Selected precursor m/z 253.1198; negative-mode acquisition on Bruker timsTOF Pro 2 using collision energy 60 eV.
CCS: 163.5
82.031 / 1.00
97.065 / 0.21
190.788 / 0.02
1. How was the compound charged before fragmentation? [M-H]-
2. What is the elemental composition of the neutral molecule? C12H18N2O4
3. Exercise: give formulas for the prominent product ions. 97.065 C6H9O-, 82.031 C4H4NO-
4. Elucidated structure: N(CC(CC(C)C)C(=O)O)C(=O)c1ncoc1C
